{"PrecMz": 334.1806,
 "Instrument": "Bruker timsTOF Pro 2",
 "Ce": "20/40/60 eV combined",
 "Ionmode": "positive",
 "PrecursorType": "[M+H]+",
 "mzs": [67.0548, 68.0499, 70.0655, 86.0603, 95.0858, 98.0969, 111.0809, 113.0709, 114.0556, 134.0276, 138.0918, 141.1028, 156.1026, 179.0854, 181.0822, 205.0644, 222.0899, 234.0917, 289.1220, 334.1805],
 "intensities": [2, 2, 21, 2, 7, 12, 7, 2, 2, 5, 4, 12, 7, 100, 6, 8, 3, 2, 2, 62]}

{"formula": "C14H27N3O4S", "smiles": "CCNS(=O)(=O)C1CCN(C(=O)NCCC2CCCCO2)C1", "name": "3-(ethylsulfamoyl)-N-[2-(oxan-2-yl)ethyl]pyrrolidine-1-carboxamide"}
